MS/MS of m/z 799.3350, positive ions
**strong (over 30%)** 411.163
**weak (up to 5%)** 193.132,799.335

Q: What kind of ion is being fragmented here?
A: [2M+Na]+
Q: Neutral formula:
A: C17H23F3N4O3
Q: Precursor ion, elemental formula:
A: C34H46F6N8NaO6+
Q: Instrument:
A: Bruker timsTOF Pro 2
Q: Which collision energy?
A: stepped 20/40/60 eV
Q: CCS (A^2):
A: 261.1
